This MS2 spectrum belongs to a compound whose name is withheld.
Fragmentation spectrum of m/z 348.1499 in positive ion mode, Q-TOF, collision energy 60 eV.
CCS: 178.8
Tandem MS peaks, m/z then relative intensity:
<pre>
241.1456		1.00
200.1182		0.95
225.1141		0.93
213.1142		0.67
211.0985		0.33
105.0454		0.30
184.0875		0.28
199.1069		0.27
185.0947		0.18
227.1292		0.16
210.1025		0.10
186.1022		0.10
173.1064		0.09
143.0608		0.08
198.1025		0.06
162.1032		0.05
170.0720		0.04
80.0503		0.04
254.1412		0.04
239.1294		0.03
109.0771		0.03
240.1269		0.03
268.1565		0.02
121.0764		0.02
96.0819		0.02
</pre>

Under [M+H]+, neutral M equals 348.1499 - 1.0073 = 347.1426 Da.
Formula: C16H21N5O2S, +3.0 ppm, RDBE 9 (one of 64 candidates at 10 ppm).
Observed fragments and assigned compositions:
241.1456 C14H17N4+, loss of C2H5NO2S
227.1292 C13H15N4+, loss of C3H7NO2S
225.1141 C13H13N4+, loss of C3H9NO2S
213.1142 C12H13N4+, loss of C4H9NO2S
211.0985 C12H11N4+, loss of C4H11NO2S
184.0875 C11H10N3+, loss of C5H12N2O2S
105.0454 C6H5N2+, loss of C10H17N3O2S
Final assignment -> 4-(4-methanesulfonylpiperazin-1-yl)-5,6-dimethyl-2-(pyridin-3-yl)pyrimidine, C16H21N5O2S, Cc1nc(-c2cccnc2)nc(N2CCN(S(C)(=O)=O)CC2)c1C
